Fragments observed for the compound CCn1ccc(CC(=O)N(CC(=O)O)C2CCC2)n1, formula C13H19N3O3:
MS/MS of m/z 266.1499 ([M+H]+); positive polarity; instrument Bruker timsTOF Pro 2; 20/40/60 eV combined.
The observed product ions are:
81.0454;490  84.0817;88  88.0401;54  109.0766;999  130.0868;340  137.0715;363  155.0821;173  212.1038;24  220.1449;45  248.1398;46  266.1505;130
